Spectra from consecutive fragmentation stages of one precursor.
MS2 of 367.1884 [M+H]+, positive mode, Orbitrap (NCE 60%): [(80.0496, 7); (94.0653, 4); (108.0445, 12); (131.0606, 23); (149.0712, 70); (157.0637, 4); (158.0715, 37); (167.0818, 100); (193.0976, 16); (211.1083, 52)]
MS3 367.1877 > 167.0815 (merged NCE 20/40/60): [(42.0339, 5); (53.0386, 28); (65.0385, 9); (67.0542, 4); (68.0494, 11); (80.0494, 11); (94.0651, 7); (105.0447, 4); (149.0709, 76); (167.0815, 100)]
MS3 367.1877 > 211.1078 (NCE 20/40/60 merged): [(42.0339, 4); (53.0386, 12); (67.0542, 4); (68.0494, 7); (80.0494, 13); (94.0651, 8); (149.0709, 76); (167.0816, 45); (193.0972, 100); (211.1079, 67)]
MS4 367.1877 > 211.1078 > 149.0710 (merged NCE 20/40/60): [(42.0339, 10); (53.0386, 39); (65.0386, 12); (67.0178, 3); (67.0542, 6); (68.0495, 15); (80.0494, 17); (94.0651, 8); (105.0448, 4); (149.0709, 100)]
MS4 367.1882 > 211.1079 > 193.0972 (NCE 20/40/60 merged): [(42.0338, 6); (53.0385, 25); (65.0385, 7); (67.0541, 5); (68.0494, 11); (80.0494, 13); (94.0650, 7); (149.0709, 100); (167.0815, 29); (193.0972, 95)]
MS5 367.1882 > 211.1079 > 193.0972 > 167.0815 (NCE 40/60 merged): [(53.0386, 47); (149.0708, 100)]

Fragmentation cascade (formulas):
C19H23N6O2+ -(C11H12N4)-> C8H11N2O2+
Q: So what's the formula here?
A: C19H22N6O2
Q: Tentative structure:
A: CC1Cc2c(C(=O)NCc3cccnc3-n3ccnc3)nn(C)c2C(C)O1
